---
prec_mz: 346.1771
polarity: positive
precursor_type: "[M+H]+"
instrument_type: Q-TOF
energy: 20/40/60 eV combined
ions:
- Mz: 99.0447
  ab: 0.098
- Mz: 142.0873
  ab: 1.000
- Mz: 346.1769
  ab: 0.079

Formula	C18H23N3O4
Fragments	142.0873 C7H12NO2+; 99.0447 C5H7O2+
Groups	carboxylic acid; amide; lactam; tertiary amine; benzene ring; piperidine
Smiles	CC1(C)C(=O)Nc2ccccc2N1C(=O)CN1CCCC(C(=O)O)C1
Name	1-[2-(2,2-dimethyl-3-oxo-1,2,3,4-tetrahydroquinoxalin-1-yl)-2-oxoethyl]piperidine-3-carboxylic acid
